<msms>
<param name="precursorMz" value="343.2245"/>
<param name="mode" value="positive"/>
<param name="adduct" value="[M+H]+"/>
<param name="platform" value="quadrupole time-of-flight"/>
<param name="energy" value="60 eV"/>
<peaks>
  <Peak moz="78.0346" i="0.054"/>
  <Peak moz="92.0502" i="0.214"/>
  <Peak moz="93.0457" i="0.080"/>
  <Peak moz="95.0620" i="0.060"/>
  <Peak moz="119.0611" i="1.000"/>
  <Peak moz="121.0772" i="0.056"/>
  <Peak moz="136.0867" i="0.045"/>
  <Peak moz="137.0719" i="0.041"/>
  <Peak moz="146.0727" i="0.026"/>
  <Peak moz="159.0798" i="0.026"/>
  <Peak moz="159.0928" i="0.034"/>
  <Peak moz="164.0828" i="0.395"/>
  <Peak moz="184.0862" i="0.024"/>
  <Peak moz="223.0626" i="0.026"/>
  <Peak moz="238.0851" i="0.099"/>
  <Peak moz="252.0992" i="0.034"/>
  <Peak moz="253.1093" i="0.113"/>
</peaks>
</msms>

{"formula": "C18H26N6O", "fragments": "164.0828 C8H10N3O+, 119.0611 C7H7N2+, 92.0502 C6H6N+", "smiles": "CN(CC1CCCN(C)C1c1ccnn1C)c1ccnc(C(N)=O)c1"}
